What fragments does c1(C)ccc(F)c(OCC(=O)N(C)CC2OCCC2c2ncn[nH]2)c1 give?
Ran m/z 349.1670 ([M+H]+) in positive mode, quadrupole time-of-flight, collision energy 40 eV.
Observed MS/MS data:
98.0609 33 C5H8NO+
110.0725 24
122.0723 40
124.0881 25
134.0724 19
137.0834 100
139.0563 26 C8H8FO+
152.0831 83
